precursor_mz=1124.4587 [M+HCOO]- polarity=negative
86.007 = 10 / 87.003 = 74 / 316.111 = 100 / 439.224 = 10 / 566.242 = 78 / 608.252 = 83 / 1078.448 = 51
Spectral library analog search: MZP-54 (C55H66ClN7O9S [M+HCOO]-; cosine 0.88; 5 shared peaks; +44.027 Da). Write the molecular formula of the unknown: C57H70ClN7O10S. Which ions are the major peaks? 1078.448 C57H69ClN7O10S-. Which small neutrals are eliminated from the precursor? CH2O2 (formic acid from the adduct) to 1078.448. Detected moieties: amide; alcohol; aniline nitrogen; benzene ring; pyrrolidine; thiazole; aryl chloride. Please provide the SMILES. CC(=O)N1c2ccc(-c3ccc(C(=O)NCCOCCOCCOCCOCC(=O)NC(C(=O)N4CC(O)CC4C(=O)NCc4ccc(-c5scnc5C)cc4)C(C)(C)C)cc3)cc2C(Nc2ccc(Cl)cc2)CC1C. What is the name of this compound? MZP-55. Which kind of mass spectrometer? Orbitrap ID-X. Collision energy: NCE 20%.
